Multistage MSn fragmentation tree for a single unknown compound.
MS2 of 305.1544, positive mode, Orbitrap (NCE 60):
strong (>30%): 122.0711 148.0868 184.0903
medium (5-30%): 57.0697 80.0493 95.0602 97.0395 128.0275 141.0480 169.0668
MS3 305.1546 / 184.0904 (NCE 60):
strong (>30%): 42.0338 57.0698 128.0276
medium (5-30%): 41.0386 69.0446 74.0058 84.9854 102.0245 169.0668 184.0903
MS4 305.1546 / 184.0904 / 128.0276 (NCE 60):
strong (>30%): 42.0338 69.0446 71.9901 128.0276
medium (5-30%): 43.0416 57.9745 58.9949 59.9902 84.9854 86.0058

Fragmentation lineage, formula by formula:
C14H21N6S+, minus C6H7N3 gives C8H14N3S+, minus C4H8 gives C4H6N3S+
Question: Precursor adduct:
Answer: [M+H]+
Question: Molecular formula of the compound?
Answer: C14H20N6S
Question: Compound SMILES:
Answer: CC(C)(C)c1nnc(N2CCN(c3ncccn3)CC2)s1
Question: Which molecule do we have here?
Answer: 2-[4-(5-tert-butyl-1,3,4-thiadiazol-2-yl)piperazin-1-yl]pyrimidine
